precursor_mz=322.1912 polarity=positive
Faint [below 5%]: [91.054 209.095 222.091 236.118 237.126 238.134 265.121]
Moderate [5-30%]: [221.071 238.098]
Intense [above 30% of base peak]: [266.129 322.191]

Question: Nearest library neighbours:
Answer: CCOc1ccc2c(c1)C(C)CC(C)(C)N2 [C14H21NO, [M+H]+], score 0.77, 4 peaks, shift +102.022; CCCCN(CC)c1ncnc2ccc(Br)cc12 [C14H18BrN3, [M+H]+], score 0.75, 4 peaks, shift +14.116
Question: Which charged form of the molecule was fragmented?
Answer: [M+H]+
Question: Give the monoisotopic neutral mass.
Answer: 321.1841
Question: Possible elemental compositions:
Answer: C20H23N3O (-0.6 ppm), C12H27N5O3S (+1.4 ppm), C13H20FN9 (+4.2 ppm); 8 CHNOPSFCl formulas within 5 ppm
Question: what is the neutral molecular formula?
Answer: C20H23N3O
Question: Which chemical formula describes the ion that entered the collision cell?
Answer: C20H24N3O+
Question: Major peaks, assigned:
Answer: 266.129 C16H16N3O+; 265.121 C16H15N3O+; 238.134 C15H16N3+; 238.098 C14H12N3O+; 221.071 C14H9N2O+
Question: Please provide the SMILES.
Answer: CCCCOc1ccc(-c2c(C#N)c(N)nc3c2CCCC3)cc1
Question: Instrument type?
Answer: Orbitrap ID-X, MSn scans merged into one pseudo-MS2
Question: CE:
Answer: stepped or merged NCE 20/40/60
